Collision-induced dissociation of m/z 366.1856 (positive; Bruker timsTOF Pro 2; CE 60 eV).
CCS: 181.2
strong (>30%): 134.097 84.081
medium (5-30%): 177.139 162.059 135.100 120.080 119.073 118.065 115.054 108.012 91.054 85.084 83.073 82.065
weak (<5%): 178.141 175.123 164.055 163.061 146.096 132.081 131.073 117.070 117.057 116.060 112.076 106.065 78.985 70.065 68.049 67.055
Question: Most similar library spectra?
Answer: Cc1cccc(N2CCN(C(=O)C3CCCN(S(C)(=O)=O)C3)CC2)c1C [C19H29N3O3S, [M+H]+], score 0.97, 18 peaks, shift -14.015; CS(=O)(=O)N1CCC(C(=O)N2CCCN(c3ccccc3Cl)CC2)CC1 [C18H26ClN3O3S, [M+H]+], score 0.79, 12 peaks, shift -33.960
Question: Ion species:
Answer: [M+H]+
Question: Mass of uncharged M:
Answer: 365.1773
Question: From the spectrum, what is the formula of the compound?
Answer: C18H27N3O3S
Question: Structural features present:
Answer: amide, aniline nitrogen, sulfonamide, benzene ring, piperidine, piperazine
Question: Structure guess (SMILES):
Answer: Cc1ccccc1N1CCN(C(=O)C2CCCN(S(C)(=O)=O)C2)CC1
Question: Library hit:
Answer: 1-(1-methanesulfonylpiperidine-3-carbonyl)-4-(2-methylphenyl)piperazine
